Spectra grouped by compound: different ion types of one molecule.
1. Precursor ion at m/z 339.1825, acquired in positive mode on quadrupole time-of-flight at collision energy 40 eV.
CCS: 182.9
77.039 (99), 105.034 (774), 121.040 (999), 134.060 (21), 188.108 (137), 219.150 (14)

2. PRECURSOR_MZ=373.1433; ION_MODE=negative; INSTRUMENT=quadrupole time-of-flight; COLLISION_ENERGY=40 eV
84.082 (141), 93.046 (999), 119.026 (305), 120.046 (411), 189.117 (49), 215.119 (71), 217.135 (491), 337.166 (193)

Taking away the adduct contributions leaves 338.1752 from 339.1825 as [M+H]+; 338.1739 from 373.1433 as [M+Cl]-.
Q: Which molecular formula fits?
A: C19H22N4O2
Q: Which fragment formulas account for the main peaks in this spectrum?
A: from the [M+Cl]- precursor, 337.166 C19H21N4O2-; 217.135 C13H17N2O-; 120.046 C7H6NO-; 119.026 C6H3N2O-; 93.046 C5H5N2-
Q: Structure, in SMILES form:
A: CN(C(=O)Nc1cccnc1)C1CCN(C(=O)c2ccccc2)CC1
